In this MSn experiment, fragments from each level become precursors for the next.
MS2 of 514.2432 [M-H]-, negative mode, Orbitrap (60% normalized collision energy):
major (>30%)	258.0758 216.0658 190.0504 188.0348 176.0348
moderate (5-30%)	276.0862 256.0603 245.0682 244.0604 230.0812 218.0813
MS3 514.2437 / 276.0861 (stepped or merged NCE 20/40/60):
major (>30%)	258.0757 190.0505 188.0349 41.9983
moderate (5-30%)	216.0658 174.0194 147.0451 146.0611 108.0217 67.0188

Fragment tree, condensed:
C28H36NO8-, minus C14H22O3 gives C14H14NO5-
{"formula": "C28H37NO8", "class": "Organic acids and derivatives > Carboxylic acids and derivatives > Amino acids, peptides, and analogues", "smiles": "CC(C)=CCCC(C)=CCCC1(C)Oc2c(c(O)cc3c2CN(C(CCC(=O)O)C(=O)O)C3=O)CC1O"}
